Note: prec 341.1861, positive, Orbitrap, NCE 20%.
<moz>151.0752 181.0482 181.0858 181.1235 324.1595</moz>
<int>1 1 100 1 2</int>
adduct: [M+H]+
candidate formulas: C20H24N2O3 (+0.4 ppm), C18H26F2N2S (+1.0 ppm), C15H27F3N2OS (-2.3 ppm), C15H25ClN6O (+2.9 ppm); 22 CHNOPSFCl formulas within 5 ppm
formula: C20H24N2O3
fragments: 181.0858 C10H13O3+
smiles: COc1cc(OC)c(OC)cc1CNCCc1c[nH]c2ccccc12
